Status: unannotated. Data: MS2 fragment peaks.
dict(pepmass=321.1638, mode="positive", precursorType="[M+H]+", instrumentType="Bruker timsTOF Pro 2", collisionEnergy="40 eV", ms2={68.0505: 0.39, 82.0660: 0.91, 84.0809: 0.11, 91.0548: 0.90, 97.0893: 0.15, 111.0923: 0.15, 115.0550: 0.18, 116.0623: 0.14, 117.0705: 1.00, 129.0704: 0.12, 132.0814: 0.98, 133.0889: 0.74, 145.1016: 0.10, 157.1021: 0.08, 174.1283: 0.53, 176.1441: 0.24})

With [M+H]+ as the ion type, we get M = 321.1638 - 1.0073 = 320.1565.
Formula: C17H24N2O2S, +2.1 ppm, RDBE 7 (one of 36 candidates at 10 ppm).
Explaining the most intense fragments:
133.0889 C9H11N+, loss of C8H14NO2S
132.0814 C9H10N+, loss of C8H15NO2S
117.0705 C9H9+, loss of C8H16N2O2S
91.0548 C7H7+, loss of C10H18N2O2S; benzyl/tropylium
82.0660 C5H8N+, loss of C12H17NO2S
Substructures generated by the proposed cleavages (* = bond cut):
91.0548 *C(*)c1ccccc1
82.0660 *CCCCC#N
Compound: CC1CN(S(=O)(=O)CCCCC#N)CCC1c1ccccc1; Formula: C17H24N2O2S
